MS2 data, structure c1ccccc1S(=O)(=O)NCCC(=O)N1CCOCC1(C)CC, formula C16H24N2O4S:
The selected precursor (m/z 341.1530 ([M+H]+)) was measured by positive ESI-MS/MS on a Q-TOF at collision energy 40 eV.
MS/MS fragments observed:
**Strong [> 30 %]** 86.061 [C4H8NO+]; 98.061 [C5H8NO+]; 141.001 [C6H5O2S+]
**Medium [5–30 %]** 77.039 [C6H5+]; 170.028 [C7H8NO2S+]; 255.081 [C11H15N2O3S+]
**Weak [≤ 5 %]** 130.123 [C7H16NO+]
